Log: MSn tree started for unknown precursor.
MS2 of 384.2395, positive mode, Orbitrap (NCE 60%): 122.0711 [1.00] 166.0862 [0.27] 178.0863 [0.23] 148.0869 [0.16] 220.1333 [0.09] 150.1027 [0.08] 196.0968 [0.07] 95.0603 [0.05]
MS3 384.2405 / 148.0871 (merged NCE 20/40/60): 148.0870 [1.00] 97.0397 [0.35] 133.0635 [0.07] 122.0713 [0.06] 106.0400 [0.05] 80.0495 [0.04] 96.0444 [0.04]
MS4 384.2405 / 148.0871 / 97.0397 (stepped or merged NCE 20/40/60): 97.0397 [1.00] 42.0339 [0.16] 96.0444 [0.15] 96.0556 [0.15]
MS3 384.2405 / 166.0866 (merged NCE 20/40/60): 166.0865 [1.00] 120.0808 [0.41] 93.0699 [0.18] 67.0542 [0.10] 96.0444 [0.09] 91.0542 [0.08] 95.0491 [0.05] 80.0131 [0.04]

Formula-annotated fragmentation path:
C21H30N5O2+, minus C13H20N2O2 gives C8H10N3+
C21H30N5O2+, minus C12H18N4 gives C9H12NO2+
Q: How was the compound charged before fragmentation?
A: [M+H]+
Q: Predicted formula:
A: C21H29N5O2
Q: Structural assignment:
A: O=C1C2C3CCC(C3)C2C(=O)N1CCCCN1CCN(c2ncccn2)CC1
Q: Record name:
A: Tandospirone
